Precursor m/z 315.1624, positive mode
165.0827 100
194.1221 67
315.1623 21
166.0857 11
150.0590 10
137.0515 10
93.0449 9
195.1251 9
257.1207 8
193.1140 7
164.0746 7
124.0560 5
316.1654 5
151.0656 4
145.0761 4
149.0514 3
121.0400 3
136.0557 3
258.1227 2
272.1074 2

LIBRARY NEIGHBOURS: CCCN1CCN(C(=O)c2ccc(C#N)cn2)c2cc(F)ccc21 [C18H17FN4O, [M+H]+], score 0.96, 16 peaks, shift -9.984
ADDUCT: [M+H]+
FORMULA: C17H19FN4O
FRAGMENTS: 194.1221 C11H15FN2+; 165.0827 C9H10FN2+; 150.0590 C8H7FN2+
RDBE: 10
SMILES: CCCN1CCN(C(=O)c2cnc(C)cn2)c2cc(F)ccc21
INSTRUMENT: Bruker timsTOF Pro 2
COLLISION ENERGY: stepped 20/40/60 eV
CCS: 172.2
